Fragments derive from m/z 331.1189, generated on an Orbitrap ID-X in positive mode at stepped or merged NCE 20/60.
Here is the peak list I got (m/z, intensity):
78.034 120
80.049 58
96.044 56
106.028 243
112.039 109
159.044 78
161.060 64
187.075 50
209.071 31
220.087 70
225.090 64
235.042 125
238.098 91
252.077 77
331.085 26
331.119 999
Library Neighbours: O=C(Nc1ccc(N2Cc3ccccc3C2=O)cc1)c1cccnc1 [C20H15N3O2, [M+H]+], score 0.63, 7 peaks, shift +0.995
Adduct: [M+H]+
Formula: C19H14N4O2
Precursor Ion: C19H15N4O2+
Fragments: 252.077 C14H10N3O2+, 209.071 C13H9N2O+, 106.028 C6H4NO+, 80.049 C5H6N+, 78.034 C5H4N+
Smiles: Cc1cc(-c2nc3ncccc3o2)ccc1NC(=O)c1cccnc1
